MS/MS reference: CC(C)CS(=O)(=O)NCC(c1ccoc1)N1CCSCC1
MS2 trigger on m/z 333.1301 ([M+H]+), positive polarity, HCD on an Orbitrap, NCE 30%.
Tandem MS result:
mass | RelativeIntensity [%]
109.052 | 100
110.060 | 50
230.084 | 45
104.052 | 25
57.070 | 20
108.044 | 15
166.122 | 9
80.049 | 6
82.065 | 4
333.130 | 4
124.039 | 3
